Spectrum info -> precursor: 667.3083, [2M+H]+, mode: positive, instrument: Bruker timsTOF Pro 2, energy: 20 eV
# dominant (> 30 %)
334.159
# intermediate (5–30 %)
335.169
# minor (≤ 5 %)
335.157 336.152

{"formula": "C17H23N3O2S"}
